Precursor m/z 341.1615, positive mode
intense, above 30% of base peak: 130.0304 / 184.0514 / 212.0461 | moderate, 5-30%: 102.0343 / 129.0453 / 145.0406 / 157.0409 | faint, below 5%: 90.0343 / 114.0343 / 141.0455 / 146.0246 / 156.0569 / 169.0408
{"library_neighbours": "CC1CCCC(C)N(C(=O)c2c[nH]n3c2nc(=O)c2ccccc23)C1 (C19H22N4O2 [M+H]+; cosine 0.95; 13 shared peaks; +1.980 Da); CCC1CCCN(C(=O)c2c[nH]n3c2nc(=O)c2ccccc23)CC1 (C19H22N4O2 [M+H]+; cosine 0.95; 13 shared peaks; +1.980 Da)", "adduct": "[M+H]+", "formula": "C18H20N4O3", "fragments": "212.0461 C11H6N3O2+, 184.0514 C10H6N3O+, 156.0569 C9H6N3+", "smiles": "CC(CC1(O)CCC1)NC(=O)c1c[nH]n2c1nc(=O)c1ccccc12", "name": "N-[1-(1-hydroxycyclobutyl)propan-2-yl]-5-oxo-1H,5H-pyrazolo[1,5-a]quinazoline-3-carboxamide", "instrument": "Bruker timsTOF Pro 2", "collision_energy": "60 eV", "ccs": "179.8"}
